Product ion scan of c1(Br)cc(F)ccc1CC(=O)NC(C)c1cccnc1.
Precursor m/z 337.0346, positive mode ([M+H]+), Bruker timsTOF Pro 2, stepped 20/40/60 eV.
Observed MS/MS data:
337.0348 100 C15H15BrFN2O+
186.9557 29 C7H5BrF+
123.0921 14 C7H11N2+
121.0761 8 C7H9N2+
108.0379 5 C7H5F+
107.0643 16
106.0654 48 C7H8N+
80.0499 7 C5H6N+
Collision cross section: 168.7
